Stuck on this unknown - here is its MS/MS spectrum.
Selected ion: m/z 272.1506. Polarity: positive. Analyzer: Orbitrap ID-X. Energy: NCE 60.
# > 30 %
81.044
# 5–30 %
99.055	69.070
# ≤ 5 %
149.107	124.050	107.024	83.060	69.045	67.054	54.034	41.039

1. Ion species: [M+H]+
2. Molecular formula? C14H17N5O
3. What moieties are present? amide; pyrazole; pyrimidine
4. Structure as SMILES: O=C(NCc1ccn(C2CCCC2)n1)c1cncnc1
